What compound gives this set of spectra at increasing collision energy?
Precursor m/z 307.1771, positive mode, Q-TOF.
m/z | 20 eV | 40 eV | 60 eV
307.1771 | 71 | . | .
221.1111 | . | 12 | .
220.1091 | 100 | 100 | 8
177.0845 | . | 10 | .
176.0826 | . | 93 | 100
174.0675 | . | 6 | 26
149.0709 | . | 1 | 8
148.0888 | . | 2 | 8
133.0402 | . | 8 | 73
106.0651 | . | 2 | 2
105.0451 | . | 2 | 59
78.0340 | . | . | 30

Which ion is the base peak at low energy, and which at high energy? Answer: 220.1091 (C11H14N3O2+) and 176.0826 (C9H10N3O+), respectively.
Q: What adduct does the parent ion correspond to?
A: [M+H]+
Q: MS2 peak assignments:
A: 220.1091 C11H14N3O2+; 176.0826 C9H10N3O+; 174.0675 C9H8N3O+; 133.0402 C7H5N2O+; 105.0451 C6H5N2+; 78.0340 C5H4N+
Q: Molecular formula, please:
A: C15H22N4O3
Q: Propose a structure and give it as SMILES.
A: Cc1nc(N2CCOCC2)ccc1NC(=O)N1CCOCC1
